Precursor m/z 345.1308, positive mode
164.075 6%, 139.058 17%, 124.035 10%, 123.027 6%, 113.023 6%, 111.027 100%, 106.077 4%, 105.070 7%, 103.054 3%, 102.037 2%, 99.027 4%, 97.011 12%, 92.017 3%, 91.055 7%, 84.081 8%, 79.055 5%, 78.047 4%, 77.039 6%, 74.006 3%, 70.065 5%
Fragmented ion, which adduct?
[M+H]+
Monoisotopic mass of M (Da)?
344.1228
What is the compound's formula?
C15H24N2O3S2
Best-matching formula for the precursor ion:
C15H25N2O3S2+
Structure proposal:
Cc1ccc(CC(C)NC(=O)N2CCS(=O)(=O)C(C)C2C)s1
Instrument:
Bruker timsTOF Pro 2
CE:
60 eV
Collision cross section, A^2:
177.6
